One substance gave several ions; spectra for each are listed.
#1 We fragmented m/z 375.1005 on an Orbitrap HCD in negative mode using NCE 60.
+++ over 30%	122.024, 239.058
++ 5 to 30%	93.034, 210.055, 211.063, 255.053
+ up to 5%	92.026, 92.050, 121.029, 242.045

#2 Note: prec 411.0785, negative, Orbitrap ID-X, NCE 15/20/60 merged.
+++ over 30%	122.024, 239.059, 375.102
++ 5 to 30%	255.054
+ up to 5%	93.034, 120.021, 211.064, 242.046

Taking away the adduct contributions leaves 376.1078 from 375.1005 as [M-H]-, 376.1091 from 411.0785 as [M+Cl]-.
- Molecular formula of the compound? C18H20N2O5S
- Assign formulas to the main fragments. from the [M-H]- precursor, 239.058 C14H9NO3-, 210.055 C13H8NO2-, 122.024 C6H4NO2-, 121.029 C7H5O2-, 93.034 C6H5O-
- Report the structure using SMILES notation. CCN(CC)S(=O)(=O)c1ccc(NC(=O)c2ccc3c(c2)OCO3)cc1
